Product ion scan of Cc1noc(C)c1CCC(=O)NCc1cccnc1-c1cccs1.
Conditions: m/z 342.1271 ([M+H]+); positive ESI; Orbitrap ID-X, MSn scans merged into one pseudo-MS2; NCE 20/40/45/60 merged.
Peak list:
| ProductMz | Relative % | Ion |
| :-: | :-: | :-: |
| 77.0385 | 7 | C6H5+ |
| 95.0490 | 6 | C6H7O+ |
| 102.0463 | 7 |  |
| 103.0541 | 6 |  |
| 110.0598 | 3 | C6H8NO+ |
| 117.0572 | 3 |  |
| 130.0650 | 32 |  |
| 141.0573 | 8 |  |
| 145.0106 | 3 | C9H5S+ |
| 146.0184 | 3 |  |
| 147.0262 | 12 |  |
| 162.0371 | 7 | C9H8NS+ |
| 172.0215 | 10 | C10H6NS+ |
| 173.0295 | 23 | C10H7NS+ |
| 174.0372 | 100 | C10H8NS+ |
| 342.1268 | 34 | C18H20N3O2S+ |
